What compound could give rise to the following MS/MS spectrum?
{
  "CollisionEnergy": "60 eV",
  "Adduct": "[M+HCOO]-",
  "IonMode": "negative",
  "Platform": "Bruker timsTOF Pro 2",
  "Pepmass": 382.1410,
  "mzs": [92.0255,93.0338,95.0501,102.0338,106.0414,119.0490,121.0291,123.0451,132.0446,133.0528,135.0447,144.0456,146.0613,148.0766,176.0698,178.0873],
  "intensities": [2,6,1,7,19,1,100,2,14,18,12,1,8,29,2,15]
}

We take [M+HCOO]-, so the intact neutral weighs 382.1410 - 44.9982 = 337.1428 Da.
We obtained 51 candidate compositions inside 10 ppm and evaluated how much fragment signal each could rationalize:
C19H19N3O3 +0.5 ppm, 100%
C17H21F2N3S +1.1 ppm, 100%
C12H19N9OS -1.6 ppm, 100%
C17H16FN7 -6.9 ppm, 100%
C19H19F4N -7.6 ppm, 100%
Equal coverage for C19H19N3O3 and C17H16FN7 in the MS/MS; the formula we report is C19H19N3O3 (+0.5 ppm, RDBE 12).
The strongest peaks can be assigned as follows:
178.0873 C10H12NO2-, loss of C10H8N2O3
148.0766 C9H10NO-, loss of C11H10N2O4
146.0613 C9H8NO-, loss of C11H12N2O4
135.0447 C8H7O2-, loss of C12H13N3O3
132.0446 C8H6NO-, loss of C12H14N2O4
121.0291 C7H5O2-, loss of C13H15N3O3
102.0338 C7H4N-, loss of C13H16N2O5
Fragment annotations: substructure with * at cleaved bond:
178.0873 *N1CCOC(c2cccc(O)c2)C1
132.0446 *C(=O)NCc1cccc(*)c1
121.0291 *OC(*)c1cccc(O)c1
102.0338 *c1cccc(C#N)c1
It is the C19H19N3O3 compound drawn as c1cc(C#N)cc(CNC(=O)N2CCOC(c3cccc(O)c3)C2)c1.
